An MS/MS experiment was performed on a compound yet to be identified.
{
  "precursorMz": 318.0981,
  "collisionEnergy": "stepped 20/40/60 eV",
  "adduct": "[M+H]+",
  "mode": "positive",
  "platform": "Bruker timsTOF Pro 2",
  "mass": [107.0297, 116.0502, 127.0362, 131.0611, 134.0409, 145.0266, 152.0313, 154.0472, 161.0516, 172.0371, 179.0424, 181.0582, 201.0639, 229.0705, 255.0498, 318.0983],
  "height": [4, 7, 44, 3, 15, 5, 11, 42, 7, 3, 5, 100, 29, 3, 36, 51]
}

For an [M+H]+ ion, the uncharged species has mass 318.0981 - 1.0073 = 317.0908 Da.
formula_candidates=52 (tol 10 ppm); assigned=C12H11F4N5O; error=+2.7 ppm; rdbe=8
My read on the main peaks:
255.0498 C10H6F3N4O+, loss of C2H6FN
107.0297 C7H4F+, loss of C5H8F3N5O
Fragment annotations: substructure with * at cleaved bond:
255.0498 *C(=O)Nc1cn(-c2ccccc2C(F)(F)F)nn1
Output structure O=C(NCCF)Nc1cn(-c2ccccc2C(F)(F)F)nn1, formula C12H11F4N5O.
